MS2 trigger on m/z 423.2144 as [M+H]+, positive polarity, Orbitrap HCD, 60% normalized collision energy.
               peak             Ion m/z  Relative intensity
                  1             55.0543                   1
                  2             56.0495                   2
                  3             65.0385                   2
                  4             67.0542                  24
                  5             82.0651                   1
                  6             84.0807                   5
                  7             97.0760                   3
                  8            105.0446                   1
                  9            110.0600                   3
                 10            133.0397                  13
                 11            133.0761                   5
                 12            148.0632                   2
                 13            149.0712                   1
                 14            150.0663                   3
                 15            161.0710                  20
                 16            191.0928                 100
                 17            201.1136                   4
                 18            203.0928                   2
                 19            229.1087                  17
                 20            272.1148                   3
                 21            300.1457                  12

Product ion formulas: 191.0928 C9H11N4O+; 161.0710 C9H9N2O+; 67.0542 C5H7+. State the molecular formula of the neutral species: C22H26N6O3. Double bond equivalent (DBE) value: 13. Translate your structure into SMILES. C1CC(n2nc(-n3nc(C)cc3C)ccc2=O)CCN1C(=O)Nc1ccccc1OC.
